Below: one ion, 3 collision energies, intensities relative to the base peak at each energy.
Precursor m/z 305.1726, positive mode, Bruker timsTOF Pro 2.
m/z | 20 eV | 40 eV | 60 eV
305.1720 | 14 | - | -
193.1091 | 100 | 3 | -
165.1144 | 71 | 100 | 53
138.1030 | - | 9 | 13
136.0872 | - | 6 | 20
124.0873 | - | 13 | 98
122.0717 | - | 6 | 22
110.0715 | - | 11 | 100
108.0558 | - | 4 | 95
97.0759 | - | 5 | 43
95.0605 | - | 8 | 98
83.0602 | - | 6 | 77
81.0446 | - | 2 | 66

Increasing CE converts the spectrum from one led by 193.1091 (C9H13N4O+) to one led by 110.0715 (C5H8N3+).
1. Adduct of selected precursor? [M+H]+
2. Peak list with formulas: 193.1091 C9H13N4O+, 165.1144 C8H13N4+, 138.1030 C7H12N3+, 136.0872 C7H10N3+, 124.0873 C6H10N3+, 122.0717 C6H8N3+, 110.0715 C5H8N3+, 108.0558 C5H6N3+
3. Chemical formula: C14H20N6O2
4. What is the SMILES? CCCc1noc(CN2CCN(c3cnn(C)c3)C(=O)C2)n1
